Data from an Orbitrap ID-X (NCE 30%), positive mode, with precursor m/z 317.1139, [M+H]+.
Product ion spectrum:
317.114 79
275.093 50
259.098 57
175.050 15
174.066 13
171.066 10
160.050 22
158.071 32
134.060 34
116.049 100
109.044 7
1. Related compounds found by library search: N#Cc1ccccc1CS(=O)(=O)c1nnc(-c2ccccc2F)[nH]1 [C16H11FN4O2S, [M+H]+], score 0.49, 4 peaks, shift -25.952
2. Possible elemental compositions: C17H12N6O (-2.0 ppm), C11H17ClF4N4 (-3.7 ppm), C14H21FN2OS2 (-4.1 ppm); 28 CHNOPSFCl formulas within 5 ppm
3. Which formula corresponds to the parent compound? C17H12N6O
4. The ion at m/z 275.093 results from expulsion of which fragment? CH2N2
5. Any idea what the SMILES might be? N#Cc1ccccc1Cn1c(-c2nonc2N)nc2ccccc21
